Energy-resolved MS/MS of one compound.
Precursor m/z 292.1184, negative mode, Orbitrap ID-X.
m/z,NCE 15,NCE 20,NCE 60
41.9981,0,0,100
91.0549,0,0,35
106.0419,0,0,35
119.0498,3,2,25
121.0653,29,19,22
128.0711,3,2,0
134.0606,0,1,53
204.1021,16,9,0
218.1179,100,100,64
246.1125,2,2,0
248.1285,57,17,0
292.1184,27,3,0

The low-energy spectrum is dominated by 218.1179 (C13H16NO2-), the high-energy spectrum by 41.9981 (CNO-).
Question: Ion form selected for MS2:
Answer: [M-H]-
Question: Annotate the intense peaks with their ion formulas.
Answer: 248.1285 C14H18NO3-, 218.1179 C13H16NO2-, 204.1021 C12H14NO2-, 134.0606 C8H8NO-, 121.0653 C8H9O-, 119.0498 C8H7O-, 106.0419 C7H6O-, 91.0549 C7H7-
Question: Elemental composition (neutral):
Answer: C15H19NO5
Question: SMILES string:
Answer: COc1cc(C)c(C(=O)NCC2CCCO2)cc1C(=O)O
Question: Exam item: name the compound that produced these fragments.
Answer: 2-methoxy-4-methyl-5-{[(oxolan-2-yl)methyl]carbamoyl}benzoic acid
